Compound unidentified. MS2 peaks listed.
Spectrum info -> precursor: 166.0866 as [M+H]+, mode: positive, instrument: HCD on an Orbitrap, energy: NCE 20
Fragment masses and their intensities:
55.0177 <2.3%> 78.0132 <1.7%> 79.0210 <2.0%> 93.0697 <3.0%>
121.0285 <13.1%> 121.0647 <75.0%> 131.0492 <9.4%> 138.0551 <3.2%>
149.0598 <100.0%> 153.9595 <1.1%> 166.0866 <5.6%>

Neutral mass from [M+H]+: 166.0866 - 1.0073 = 165.0793 Da.
Even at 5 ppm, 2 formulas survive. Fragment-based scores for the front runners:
C9H11NO2 +2.1 ppm, 93%
C6H12FNO3 -4.8 ppm, 0%
m/z 149.0598: C9H9O2+ (C9H11NO2); unassigned (C6H12FNO3).
The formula C9H11NO2 best accounts for the observed fragments, at +2.1 ppm and RDBE 5.
What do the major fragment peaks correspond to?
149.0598 C9H9O2+, loss of ammonia (H3N)
138.0551 C7H8NO2+, loss of ethylene (C2H4)
131.0492 C9H7O+, loss of H5NO
121.0647 C8H9O+, loss of formamide (or NH3 + CO) (CH3NO)
121.0285 C7H5O2+, loss of C2H7N
93.0697 C7H9+, loss of C2H3NO2
Our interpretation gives 2-ETHOXYBENZAMIDE (C9H11NO2): CCOc1ccccc1C(N)=O
Which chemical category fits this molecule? Benzenoids > Benzene and substituted derivatives > Benzoic acids and derivatives
